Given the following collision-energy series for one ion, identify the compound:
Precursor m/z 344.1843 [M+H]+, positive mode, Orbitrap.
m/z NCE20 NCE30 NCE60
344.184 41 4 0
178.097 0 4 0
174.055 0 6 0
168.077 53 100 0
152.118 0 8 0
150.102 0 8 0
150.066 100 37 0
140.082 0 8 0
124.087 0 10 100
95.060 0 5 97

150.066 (C7H8N3O+) dominates at low energy and 124.087 (C6H10N3+) at high energy.
1. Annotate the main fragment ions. 150.066 C7H8N3O+; 124.087 C6H10N3+; 95.060 C5H7N2+
2. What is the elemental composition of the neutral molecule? C16H21N7O2
3. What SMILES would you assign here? Cc1cc(N2CCC(NC(=O)c3cnc(N(C)C)cn3)C2=O)n(C)n1
